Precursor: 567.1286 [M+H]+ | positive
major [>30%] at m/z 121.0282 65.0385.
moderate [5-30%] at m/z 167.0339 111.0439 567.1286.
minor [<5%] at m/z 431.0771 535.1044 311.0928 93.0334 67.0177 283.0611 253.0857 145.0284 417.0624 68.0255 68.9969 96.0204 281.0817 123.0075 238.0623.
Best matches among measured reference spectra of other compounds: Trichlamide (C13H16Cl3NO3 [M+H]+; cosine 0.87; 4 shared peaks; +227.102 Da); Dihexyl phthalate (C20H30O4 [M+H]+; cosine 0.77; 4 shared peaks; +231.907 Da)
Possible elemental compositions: C32H22O10 (0.0 ppm), C26H23FN6O4S2 (+1.2 ppm), C24H25F2N4O6PS (+2.3 ppm), C23H21F3N6O6S (+3.2 ppm); 411 CHNOPSFCl formulas within 5 ppm
What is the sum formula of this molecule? C32H22O10
Double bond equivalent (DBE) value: 22
Identify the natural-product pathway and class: Shikimates and Phenylpropanoids; Flavonoids; Flavones
Q: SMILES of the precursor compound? COc1cc(O)c2c(=O)cc(-c3ccc(OC)c(-c4c(O)cc(O)c5c(=O)cc(-c6ccc(O)cc6)oc45)c3)oc2c1
What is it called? Ginkgetin
Instrument: Orbitrap ID-X, MSn scans merged into one pseudo-MS2
Which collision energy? NCE 20/40/60 merged
